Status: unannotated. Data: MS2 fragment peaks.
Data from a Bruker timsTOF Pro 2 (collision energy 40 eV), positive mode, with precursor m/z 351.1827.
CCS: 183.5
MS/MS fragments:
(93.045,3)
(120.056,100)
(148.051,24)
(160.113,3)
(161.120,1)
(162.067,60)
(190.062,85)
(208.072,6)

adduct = [M+H]+
formula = C20H22N4O2
smiles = Cc1ccc2c(c1C)N(C(=O)c1nc(-c3cnn(C)c3)oc1C)CCC2
